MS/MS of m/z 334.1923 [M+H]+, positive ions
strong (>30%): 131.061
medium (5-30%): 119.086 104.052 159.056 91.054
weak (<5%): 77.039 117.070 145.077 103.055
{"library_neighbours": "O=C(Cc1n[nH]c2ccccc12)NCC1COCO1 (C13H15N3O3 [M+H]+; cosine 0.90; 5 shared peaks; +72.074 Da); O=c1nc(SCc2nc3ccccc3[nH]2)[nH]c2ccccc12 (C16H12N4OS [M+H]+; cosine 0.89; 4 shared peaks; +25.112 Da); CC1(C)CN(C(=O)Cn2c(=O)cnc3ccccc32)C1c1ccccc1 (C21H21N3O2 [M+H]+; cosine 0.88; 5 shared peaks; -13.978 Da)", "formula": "C21H23N3O", "precursor_ion": "C21H24N3O+", "diagnostic_ions": "91.054 = benzyl/tropylium, 77.039 = phenyl", "smiles": "c1cc(CN(C(=O)Cc2c[nH]c3ncccc23)C2CC2)cc(C)c1C", "instrument": "Bruker timsTOF Pro 2", "collision_energy": "60 eV", "ccs": "187.7"}
